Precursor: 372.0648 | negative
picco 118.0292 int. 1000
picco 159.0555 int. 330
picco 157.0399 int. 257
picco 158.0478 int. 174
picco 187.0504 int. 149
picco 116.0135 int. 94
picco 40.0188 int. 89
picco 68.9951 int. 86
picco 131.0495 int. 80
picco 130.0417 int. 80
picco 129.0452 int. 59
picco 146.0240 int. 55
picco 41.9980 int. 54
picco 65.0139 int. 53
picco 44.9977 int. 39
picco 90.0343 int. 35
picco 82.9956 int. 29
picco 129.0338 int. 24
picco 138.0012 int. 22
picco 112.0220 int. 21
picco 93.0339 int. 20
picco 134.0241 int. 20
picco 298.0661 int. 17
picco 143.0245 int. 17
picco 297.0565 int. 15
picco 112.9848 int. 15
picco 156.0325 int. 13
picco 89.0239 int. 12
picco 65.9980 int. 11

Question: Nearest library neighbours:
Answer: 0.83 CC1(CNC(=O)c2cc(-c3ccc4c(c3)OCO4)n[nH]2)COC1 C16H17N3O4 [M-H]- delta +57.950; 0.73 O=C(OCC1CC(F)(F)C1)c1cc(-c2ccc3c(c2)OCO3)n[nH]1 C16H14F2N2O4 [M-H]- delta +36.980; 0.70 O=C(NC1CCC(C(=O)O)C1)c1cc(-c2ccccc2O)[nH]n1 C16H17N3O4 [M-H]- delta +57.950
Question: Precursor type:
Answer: [M+HCOO]-
Question: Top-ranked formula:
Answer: C16H13N3O3S
Question: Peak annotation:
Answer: 187.0504 C10H7N2O2-, 159.0555 C9H7N2O-, 157.0399 C9H5N2O-
Question: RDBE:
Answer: 12
Question: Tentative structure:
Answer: O=C(NCc1ccsc1)c1cc(-c2ccc3c(c2)OCO3)n[nH]1
Question: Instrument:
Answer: Orbitrap ID-X
Question: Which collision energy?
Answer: NCE 60
